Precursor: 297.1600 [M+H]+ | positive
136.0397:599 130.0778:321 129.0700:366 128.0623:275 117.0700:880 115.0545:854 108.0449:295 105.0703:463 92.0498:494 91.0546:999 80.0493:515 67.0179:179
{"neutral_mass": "296.1525", "formula": "C18H20N2O2", "name": "5-(1-ethyl-1,2,3,4-tetrahydroisoquinoline-2-carbonyl)-2-methyl-1,4-dihydropyridin-4-one", "smiles": "CCC1c2ccccc2CCN1C(=O)c1c[nH]c(C)cc1=O", "instrument": "Bruker timsTOF Pro 2", "collision_energy": "60 eV", "ccs": "172.1"}
